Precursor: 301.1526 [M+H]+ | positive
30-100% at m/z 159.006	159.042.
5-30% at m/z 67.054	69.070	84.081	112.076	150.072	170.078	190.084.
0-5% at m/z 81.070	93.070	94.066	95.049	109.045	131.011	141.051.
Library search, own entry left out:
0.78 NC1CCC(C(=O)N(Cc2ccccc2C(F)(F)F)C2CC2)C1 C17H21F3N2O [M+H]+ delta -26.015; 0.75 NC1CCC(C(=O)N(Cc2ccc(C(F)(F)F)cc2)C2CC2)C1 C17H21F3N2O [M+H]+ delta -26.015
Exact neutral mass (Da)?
300.1449
What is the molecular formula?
C15H19F3N2O
Looking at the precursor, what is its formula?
C15H20F3N2O+
Formula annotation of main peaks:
190.084 C9H11F3N+, 170.078 C9H10F2N+, 159.042 C8H6F3+, 150.072 C9H9FN+, 112.076 C6H10NO+, 84.081 C5H10N+, 69.070 C5H9+, 67.054 C5H7+
Loss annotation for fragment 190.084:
C6H9NO
Structure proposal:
CN(Cc1ccccc1C(F)(F)F)C(=O)C1CCCC1N
Instrument:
Bruker timsTOF Pro 2
Energy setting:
40 eV
CCS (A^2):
164.4
